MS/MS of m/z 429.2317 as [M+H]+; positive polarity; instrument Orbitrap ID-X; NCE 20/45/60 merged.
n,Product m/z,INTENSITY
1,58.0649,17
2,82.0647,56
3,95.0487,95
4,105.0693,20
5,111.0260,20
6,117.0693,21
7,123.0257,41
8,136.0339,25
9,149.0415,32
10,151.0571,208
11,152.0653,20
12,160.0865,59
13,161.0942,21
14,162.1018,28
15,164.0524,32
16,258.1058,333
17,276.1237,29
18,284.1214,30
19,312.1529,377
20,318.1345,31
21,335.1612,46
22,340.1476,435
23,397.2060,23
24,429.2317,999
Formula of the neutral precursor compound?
C23H32N4O2S
What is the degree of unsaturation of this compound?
10
Which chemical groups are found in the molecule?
amide; methoxy; benzene ring; piperidine
What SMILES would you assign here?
C(CCNC(=O)C1CCN(c2ccc(Sc3ccc(C(C)C)cc3)nn2)CC1)OC
What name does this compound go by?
N-(3-METHOXYPROPYL)-1-(6-{[4-(PROPAN-2-YL)PHENYL]SULFANYL}PYRIDAZIN-3-YL)PIPERIDINE-4-CARBOXAMIDE
